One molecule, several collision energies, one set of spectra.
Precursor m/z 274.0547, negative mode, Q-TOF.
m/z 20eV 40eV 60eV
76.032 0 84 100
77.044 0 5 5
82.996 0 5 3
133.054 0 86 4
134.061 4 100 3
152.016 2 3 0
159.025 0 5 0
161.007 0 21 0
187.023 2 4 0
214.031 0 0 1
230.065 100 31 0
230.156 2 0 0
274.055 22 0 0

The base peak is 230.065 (C13H12NOS-) when the collision energy is low and 76.032 (C6H4-) when it is high.
Q: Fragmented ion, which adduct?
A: [M-H]-
Q: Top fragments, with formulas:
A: 230.065 C13H12NOS-, 134.061 C8H8NO-, 133.054 C8H7NO-, 76.032 C6H4-
Q: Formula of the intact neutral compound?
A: C14H13NO3S
Q: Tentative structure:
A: CN(Cc1ccsc1)C(=O)c1ccc(C(=O)O)cc1
